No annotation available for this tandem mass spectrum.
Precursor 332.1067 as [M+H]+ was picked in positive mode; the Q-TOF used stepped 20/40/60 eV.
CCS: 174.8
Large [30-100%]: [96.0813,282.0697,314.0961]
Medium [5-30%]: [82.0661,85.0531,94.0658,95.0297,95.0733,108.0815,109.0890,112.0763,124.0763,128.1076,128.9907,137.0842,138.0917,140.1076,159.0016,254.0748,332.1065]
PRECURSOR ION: C15H20ClFNO4+
FRAGMENTS: 314.0961 C15H18ClFNO3+; 282.0697 C14H14ClFNO2+; 159.0016 C7H5ClFO+; 138.0917 C8H12NO+; 96.0813 C6H10N+
NEUTRAL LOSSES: H2O (water) to 314.0961
FORMULA: C15H19ClFNO4
GROUPS: amide; alcohol; methoxy; benzene ring; piperidine; aryl fluoride; aryl chloride
SMILES: COCC1(O)CCN(C(=O)COc2ccc(F)cc2Cl)CC1
NAME: 2-(2-chloro-4-fluorophenoxy)-1-[4-hydroxy-4-(methoxymethyl)piperidin-1-yl]ethan-1-one
